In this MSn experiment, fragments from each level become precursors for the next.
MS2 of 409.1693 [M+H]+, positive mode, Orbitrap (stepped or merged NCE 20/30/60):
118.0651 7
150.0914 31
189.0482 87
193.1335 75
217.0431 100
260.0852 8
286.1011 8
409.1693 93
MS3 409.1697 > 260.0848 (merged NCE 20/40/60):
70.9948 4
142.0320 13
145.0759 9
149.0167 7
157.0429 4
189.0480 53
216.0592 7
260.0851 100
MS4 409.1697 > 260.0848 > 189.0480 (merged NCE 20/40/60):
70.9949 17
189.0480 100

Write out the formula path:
C22H25N4O2S+ -(C9H11NO)-> C13H14N3OS+ -(C3H5NO)-> C10H9N2S+
FORMULA	C22H24N4O2S
SMILES	COc1ccccc1N1CCN(C(=O)Cc2csc(Nc3ccccc3)n2)CC1
